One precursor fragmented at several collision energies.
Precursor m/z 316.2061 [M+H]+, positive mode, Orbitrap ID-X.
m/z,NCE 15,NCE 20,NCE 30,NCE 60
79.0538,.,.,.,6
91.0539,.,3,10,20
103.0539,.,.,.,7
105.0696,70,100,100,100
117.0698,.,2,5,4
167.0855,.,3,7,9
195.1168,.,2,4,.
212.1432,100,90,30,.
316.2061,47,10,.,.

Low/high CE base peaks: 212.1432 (C15H18N+) / 105.0696 (C8H9+).
1. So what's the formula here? C23H25N
2. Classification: Benzene and substituted derivatives / Diphenylmethanes
3. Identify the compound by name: fendiline
4. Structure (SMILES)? CC(NCCC(c1ccccc1)c1ccccc1)c1ccccc1
